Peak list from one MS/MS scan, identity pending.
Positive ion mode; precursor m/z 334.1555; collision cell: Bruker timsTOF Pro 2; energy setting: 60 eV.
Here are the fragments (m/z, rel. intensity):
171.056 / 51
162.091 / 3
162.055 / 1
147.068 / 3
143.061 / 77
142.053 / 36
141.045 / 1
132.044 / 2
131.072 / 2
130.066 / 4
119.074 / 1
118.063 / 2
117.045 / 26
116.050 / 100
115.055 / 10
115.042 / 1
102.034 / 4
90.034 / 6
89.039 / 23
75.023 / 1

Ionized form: [M+H]+
Neutral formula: C20H19N3O2
What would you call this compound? 6-methoxy-1-[4-(1H-pyrazol-1-yl)benzoyl]-1,2,3,4-tetrahydroquinoline
Enter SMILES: COc1ccc2c(c1)CCCN2C(=O)c1ccc(-n2cccn2)cc1
